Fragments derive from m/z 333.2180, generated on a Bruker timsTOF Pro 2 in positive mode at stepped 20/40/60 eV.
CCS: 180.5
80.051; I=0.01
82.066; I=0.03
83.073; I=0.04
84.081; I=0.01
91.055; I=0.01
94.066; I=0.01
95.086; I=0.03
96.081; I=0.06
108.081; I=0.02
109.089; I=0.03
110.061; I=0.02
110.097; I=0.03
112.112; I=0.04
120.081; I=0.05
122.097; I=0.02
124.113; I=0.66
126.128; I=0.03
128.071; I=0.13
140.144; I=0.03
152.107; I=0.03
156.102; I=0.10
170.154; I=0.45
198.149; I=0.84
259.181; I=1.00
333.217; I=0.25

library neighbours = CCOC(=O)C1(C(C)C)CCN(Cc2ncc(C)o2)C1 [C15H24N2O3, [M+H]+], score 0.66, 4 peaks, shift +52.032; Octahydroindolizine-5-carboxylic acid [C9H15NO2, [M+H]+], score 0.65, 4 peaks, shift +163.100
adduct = [M+H]+
neutral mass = 332.2100
formula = C19H28N2O3
fragments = 259.181 C16H23N2O+; 198.149 C11H20NO2+; 170.154 C10H20NO+; 156.102 C8H14NO2+; 124.113 C8H14N+; 120.081 C8H10N+; 112.112 C7H14N+; 96.081 C6H10N+
groups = ester; amide; tertiary amine; benzene ring; pyrrolidine
smiles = CCCC1(C(=O)OCC)CCCN1CC(=O)Nc1ccccc1C
